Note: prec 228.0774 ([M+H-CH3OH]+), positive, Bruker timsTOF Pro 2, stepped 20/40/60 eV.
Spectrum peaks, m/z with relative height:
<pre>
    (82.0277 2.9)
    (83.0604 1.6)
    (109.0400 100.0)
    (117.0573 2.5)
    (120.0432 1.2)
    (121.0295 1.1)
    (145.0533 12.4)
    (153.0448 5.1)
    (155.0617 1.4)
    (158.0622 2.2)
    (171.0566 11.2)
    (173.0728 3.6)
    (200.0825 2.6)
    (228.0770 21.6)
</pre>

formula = C13H13N3O3
groups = ester, amide, methoxy, benzene ring, pyrazole
smiles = COC(=O)c1cccc(NC(=O)c2cnn(C)c2)c1
name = methyl 3-(1-methyl-1H-pyrazole-4-amido)benzoate
